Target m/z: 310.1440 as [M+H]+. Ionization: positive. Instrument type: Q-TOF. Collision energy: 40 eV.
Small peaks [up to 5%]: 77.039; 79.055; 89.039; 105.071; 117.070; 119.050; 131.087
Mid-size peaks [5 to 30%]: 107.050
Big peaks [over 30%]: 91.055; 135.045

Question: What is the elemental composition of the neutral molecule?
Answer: C19H19NO3
Question: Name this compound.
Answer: 3-{[2-(1-phenylcyclopropyl)acetamido]methyl}benzoic acid
Question: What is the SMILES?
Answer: O=C(CC1(c2ccccc2)CC1)NCc1cccc(C(=O)O)c1
